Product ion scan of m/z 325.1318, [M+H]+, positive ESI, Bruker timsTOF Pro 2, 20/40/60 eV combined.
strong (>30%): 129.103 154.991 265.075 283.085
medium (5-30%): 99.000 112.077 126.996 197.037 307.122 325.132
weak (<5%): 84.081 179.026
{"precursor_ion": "C16H22ClN2O3+", "neutral_losses": "H2O (water) to 307.122; C3H6 (propene) to 283.085", "formula": "C16H21ClN2O3", "groups": "amide; lactam; benzene ring; aryl chloride", "name": "5-chloro-N-{[(2R)-6-oxopiperidin-2-yl]methyl}-2-(propan-2-yloxy)benzamide", "smiles": "CC(C)Oc1ccc(Cl)cc1C(=O)NCC1CCCC(=O)N1"}
